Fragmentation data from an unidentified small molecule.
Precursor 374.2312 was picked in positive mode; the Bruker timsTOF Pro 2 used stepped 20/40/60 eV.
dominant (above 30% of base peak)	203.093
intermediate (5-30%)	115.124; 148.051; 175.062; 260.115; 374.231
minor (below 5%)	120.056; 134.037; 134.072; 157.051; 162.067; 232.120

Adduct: [M+H]+
Formula: C18H27N7O2
Smiles: Cn1cc(C(=O)NCC(=O)N2CCN(CC)CC2)c(-c2cnn(CC)c2)n1
